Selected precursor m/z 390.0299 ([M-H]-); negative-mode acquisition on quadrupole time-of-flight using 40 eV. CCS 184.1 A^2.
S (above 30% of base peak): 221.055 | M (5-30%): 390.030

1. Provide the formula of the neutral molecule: C15H13ClF3N3O2S
2. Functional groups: amide; benzene ring; trifluoromethyl; aryl chloride
3. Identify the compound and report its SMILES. O=C(Nc1nc(-c2ccccc2Cl)ns1)C1(C(F)(F)F)CCOCC1
